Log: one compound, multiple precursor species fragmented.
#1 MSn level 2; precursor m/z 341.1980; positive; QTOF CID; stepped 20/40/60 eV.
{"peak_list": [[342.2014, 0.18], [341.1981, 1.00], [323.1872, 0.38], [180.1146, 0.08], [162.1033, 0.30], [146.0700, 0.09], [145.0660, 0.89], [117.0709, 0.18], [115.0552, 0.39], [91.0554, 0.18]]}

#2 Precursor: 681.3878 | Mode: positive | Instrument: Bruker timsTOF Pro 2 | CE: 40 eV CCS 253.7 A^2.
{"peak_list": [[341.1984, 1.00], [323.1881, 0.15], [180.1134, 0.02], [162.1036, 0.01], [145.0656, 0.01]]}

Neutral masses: 340.1907 from 341.1980 as [M+H]+, 340.1903 from 681.3878 as [2M+H]+.
Question: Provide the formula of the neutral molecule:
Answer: C19H24N4O2
Question: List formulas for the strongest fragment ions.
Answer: from the [2M+H]+ precursor, 341.1984 C19H25N4O2+, 323.1881 C19H23N4O+
Question: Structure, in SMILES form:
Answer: Cn1cnnc1C1CC(O)C(CNC(=O)c2cccc(C3CC3)c2)C1
